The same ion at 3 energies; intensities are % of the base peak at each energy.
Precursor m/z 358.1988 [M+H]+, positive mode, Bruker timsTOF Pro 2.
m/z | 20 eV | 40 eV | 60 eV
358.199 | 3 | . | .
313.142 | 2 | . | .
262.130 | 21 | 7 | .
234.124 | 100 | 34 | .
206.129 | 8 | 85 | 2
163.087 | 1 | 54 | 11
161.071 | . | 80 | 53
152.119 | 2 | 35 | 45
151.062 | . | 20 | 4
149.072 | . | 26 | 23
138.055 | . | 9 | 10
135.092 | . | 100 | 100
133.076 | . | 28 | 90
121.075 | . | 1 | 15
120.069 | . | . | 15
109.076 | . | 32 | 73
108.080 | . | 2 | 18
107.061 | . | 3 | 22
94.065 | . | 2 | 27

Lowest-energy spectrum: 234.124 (C12H16N3O2+) on top. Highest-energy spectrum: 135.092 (C8H11N2+) on top.
Fragments: 262.130 C12H16N5O2+; 234.124 C12H16N3O2+; 206.129 C11H16N3O+; 163.087 C9H11N2O+; 161.071 C9H9N2O+; 152.119 C8H14N3+; 151.062 C6H7N4O+; 149.072 C8H9N2O+
Formula: C17H23N7O2
Smiles: CCN1C(=O)CC(C(=O)N2CCn3ncnc3C2)C1c1cnn(C)c1C
